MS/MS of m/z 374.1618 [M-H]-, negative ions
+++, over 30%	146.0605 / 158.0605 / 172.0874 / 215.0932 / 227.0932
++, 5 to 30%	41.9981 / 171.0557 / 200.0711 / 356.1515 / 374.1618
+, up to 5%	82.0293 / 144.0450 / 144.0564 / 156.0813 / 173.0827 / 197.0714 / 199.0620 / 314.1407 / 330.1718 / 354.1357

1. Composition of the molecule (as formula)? C21H21N5O2
2. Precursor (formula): C21H20N5O2-
3. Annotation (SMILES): C1(CCC(=O)NCc2ccc(-n3ccnc3)nc2)Cc2ccccc2NC1=O
4. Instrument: Orbitrap ID-X
5. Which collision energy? 30% (normalized)
